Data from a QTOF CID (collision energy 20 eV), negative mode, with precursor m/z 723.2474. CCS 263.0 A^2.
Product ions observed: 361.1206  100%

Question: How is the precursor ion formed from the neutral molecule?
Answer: [2M-H]-
Question: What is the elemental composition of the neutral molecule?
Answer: C21H18N2O4
